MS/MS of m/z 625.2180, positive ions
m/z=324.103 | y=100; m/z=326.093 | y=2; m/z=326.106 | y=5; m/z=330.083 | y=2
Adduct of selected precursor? [2M+Na]+
MolecularFormula: C17H19NO2S
Precursor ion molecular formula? C34H38N2NaO4S2+
Q: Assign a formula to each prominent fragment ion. 324.103 C17H19NNaO2S+
MS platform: Bruker timsTOF Pro 2
Which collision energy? 40 eV
CCS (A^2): 242.4
